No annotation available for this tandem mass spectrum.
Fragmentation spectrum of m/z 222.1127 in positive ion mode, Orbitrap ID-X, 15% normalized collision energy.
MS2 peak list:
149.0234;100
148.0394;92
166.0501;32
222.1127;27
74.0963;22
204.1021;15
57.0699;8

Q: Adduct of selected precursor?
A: [M+H]+
Q: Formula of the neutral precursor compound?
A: C12H15NO3
Q: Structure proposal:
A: CC(C)(C)NC(=O)c1ccccc1C(=O)O
Q: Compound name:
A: 2-(tert-butylcarbamoyl)benzoic acid
